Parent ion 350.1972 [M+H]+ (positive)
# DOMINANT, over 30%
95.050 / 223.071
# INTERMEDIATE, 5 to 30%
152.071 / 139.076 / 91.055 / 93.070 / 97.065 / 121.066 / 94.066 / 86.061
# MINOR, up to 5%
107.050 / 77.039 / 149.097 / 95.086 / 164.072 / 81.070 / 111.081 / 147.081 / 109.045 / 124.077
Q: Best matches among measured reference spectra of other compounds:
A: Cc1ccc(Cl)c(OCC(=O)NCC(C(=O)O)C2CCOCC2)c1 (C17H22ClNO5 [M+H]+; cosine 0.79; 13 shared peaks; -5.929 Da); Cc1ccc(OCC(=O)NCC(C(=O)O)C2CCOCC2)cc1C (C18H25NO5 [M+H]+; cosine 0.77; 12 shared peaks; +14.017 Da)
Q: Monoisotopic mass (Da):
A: 349.1889
Q: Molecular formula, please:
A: C19H27NO5
Q: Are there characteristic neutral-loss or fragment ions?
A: 91.055 = benzyl/tropylium; 77.039 = phenyl
Q: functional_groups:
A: carboxylic acid; amide; benzene ring
Q: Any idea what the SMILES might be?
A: CC(C)c1ccccc1OCC(=O)NCC(C(=O)O)C1CCOCC1
Q: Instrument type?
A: Bruker timsTOF Pro 2
Q: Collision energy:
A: 40 eV
Q: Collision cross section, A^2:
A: 185.0
